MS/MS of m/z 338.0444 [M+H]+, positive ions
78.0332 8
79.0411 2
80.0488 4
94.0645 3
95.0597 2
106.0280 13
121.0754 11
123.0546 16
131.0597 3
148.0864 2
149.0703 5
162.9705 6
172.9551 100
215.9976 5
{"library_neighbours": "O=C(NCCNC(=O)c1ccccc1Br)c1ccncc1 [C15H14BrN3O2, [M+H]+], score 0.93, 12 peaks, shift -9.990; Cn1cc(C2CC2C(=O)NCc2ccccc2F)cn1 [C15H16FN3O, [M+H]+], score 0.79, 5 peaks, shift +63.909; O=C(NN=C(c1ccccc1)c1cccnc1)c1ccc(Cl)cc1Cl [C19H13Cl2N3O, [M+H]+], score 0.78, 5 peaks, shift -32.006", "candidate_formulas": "C16H7F4NO3 (+2.7 ppm), C10H18ClF2NO3S2 (-4.0 ppm), C15H13Cl2N3O2 (-4.0 ppm), C7H12F4N5O2PS (-4.2 ppm); 56 CHNOPSFCl formulas within 5 ppm", "formula": "C15H13Cl2N3O2", "precursor_ion": "C15H14Cl2N3O2+", "smiles": "O=C(NCCNC(=O)c1ccc(Cl)c(Cl)c1)c1ccncc1", "instrument": "Orbitrap ID-X", "collision_energy": "NCE 60"}
